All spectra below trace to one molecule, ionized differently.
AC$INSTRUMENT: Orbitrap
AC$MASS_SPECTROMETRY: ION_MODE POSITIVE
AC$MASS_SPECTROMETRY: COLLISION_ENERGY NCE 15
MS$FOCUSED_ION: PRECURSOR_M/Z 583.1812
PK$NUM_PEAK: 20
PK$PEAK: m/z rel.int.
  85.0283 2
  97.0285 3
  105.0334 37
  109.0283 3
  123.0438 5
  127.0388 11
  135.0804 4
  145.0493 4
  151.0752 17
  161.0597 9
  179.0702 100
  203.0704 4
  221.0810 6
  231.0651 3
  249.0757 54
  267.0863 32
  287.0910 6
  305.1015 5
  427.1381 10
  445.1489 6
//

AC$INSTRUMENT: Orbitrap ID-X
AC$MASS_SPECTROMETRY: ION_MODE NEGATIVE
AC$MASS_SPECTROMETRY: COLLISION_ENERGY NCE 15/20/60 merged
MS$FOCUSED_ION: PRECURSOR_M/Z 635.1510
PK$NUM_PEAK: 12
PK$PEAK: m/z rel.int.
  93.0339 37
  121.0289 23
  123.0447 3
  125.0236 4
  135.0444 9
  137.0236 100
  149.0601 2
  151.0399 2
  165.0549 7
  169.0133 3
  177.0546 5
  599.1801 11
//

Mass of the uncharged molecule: 600.1845 from 583.1812 as [M+H-H2O]+, 600.1816 from 635.1510 as [M+Cl]-.
{"formula": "C30H32O13", "fragments": "from the [M+H-H2O]+ precursor, 267.0863 C13H15O6+, 249.0757 C13H13O5+, 179.0702 C10H11O3+, 151.0752 C9H11O2+, 105.0334 C7H5O+", "np_class": "Terpenoids > Monoterpenoids", "smiles": "CC12CC3(O)OC(O1)C1(COC(=O)c4ccc(O)cc4)C3CC21OC1OC(COC(=O)c2ccccc2)C(O)C(O)C1O", "name": "Benzoyloxypaeoniflorin", "main_genus": "Paeonia"}
